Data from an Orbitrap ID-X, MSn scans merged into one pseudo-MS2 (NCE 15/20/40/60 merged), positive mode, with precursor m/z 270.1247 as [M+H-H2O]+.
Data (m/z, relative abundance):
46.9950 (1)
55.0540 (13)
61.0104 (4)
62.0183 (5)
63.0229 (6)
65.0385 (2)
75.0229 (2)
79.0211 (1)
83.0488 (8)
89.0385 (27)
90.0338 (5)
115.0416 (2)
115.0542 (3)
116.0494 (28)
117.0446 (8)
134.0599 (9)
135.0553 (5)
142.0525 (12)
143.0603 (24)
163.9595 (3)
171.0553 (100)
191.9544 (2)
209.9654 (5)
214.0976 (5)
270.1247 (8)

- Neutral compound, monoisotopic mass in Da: 287.1270
- Precursor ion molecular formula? C15H16N3O2+
- Major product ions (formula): 171.0553 C10H7N2O+; 143.0603 C9H7N2+; 142.0525 C9H6N2+; 116.0494 C8H6N+; 89.0385 C7H5+; 83.0488 C5H7O+; 63.0229 C5H3+; 55.0540 C4H7+
- Formula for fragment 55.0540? C4H7+
- Mass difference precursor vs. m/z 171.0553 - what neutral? C5H9NO
- Give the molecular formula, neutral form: C15H17N3O3
- Total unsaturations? 9
- Functional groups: carboxylic acid, amide, benzene ring, pyrazole
- Canonical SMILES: c1cnn(-c2ccc(C(=O)NC(C)C(C)C(=O)O)cc2)c1
